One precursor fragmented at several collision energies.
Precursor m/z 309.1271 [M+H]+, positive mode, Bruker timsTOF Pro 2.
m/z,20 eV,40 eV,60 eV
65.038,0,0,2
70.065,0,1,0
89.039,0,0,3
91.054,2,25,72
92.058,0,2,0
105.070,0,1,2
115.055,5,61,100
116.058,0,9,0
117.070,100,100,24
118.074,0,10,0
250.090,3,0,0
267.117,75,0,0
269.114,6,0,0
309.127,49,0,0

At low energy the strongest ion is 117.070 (C9H9+), but at high energy 115.055 (C9H7+) outgrows it.
Q: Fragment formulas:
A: 267.117 C13H19N2O2S+; 117.070 C9H9+; 115.055 C9H7+; 91.054 C7H7+
Q: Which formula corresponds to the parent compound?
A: C15H20N2O3S
Q: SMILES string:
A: CC(=O)NC1CCN(S(=O)(=O)C2CC2c2ccccc2)C1
